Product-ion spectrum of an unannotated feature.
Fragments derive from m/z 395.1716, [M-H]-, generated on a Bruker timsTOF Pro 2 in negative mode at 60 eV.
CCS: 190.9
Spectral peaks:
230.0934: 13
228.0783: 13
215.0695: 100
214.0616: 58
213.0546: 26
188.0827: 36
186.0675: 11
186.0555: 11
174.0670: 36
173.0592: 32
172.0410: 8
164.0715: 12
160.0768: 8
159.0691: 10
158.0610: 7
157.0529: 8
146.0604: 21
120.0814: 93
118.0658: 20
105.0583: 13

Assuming [M-H]-, what neutral mass results? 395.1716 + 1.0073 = 396.1789 Da.
Mass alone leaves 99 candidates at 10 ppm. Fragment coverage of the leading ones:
C16H25ClN8O2 -0.1 ppm, 100%
C15H25N8O3P +0.4 ppm, 100%
C14H21FN10O3 +1.7 ppm, 100%
C21H24N4O4 -2.2 ppm, 100%
Parsimony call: C21H24N4O4 (-2.2 ppm, RDBE 12) beats C16H25ClN8O2, which covers the fragments equally but needs more heteroatom kinds.
Annotated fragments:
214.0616 C11H8N3O2-, loss of C10H15NO2
188.0827 C10H10N3O-, loss of C11H13NO3
174.0670 C9H8N3O-, loss of C12H15NO3
173.0592 C11H9O2-, loss of C10H14N4O2
120.0814 C8H10N-, loss of C13H13N3O4
Substructure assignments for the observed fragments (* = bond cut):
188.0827 *Cc1c(C)nc2c(c1C)c(=O)[nH]n2C
174.0670 *c1c(C)nc2c(c1C)c(=O)[nH]n2C
120.0814 *CCc1cccc(N*)c1
This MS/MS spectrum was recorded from Cc1nc2c(c(C)c1CCC(=O)Nc1cccc(CCC(=O)O)c1)c(=O)[nH]n2C, which has the formula C21H24N4O4.
